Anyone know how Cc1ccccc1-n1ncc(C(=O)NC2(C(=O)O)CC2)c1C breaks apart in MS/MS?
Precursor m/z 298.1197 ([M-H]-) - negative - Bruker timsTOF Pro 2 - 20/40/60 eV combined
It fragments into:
106.066:29 126.019:8 130.066:5 147.056:2 171.092:99 254.130:31 298.119:100
CCS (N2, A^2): 252.8
